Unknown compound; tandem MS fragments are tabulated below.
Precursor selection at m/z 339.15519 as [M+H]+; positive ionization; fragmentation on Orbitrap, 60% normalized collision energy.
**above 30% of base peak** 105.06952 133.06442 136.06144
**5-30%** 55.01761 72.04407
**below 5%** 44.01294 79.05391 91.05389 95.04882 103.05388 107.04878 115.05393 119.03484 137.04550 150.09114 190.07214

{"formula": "C17H18N6O2", "groups": "amide, benzene ring, imidazole, pyrimidine", "smiles": "Nc1ncnc2c1ncn2CCC(=O)NC1COc2ccccc2C1"}
